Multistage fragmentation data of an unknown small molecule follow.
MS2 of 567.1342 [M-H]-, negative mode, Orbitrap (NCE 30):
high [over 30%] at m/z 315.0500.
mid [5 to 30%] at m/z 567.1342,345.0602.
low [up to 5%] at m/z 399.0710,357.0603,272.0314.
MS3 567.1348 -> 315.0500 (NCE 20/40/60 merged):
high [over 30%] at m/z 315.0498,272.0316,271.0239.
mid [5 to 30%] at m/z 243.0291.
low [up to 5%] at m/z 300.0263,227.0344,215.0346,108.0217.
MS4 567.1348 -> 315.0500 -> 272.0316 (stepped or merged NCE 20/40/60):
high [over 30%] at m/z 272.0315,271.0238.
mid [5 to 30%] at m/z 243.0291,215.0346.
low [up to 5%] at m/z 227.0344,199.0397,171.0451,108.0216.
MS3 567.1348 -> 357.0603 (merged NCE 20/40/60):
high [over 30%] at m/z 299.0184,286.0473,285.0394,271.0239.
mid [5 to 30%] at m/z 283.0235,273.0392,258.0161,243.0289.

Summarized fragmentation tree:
C25H27O15- -(C9H16O8)-> C16H11O7- -(C2H3O)-> C14H8O6-
C25H27O15- -(C7H14O7)-> C18H13O8-
1. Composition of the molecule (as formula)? C25H28O15
2. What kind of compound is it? Organoheterocyclic compounds > Benzopyrans > 1-benzopyrans
3. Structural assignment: COc1cc2c(=O)c3c(O)c(C4OC(COC5OCC(O)(CO)C5O)C(O)C(O)C4O)c(O)cc3oc2cc1O
4. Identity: Polygalaxanthone III
